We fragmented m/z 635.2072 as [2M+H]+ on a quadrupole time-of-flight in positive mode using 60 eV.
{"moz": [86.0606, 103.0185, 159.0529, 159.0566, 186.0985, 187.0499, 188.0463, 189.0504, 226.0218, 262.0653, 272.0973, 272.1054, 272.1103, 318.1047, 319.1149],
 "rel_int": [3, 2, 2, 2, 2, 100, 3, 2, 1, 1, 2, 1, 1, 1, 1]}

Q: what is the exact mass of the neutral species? 317.1012
Formula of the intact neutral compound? C15H15N3O5
Can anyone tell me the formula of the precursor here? C30H31N6O10+
Annotate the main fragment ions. 188.0463 C9H6N3O2+; 187.0499 C10H7N2O2+
List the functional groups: carboxylic acid; amide; benzene ring; morpholine
Which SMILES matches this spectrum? Cc1noc(-c2ccc(C(=O)N3CCOC(C(=O)O)C3)cc2)n1
Compound: 4-[4-(3-methyl-1,2,4-oxadiazol-5-yl)benzoyl]morpholine-2-carboxylic acid
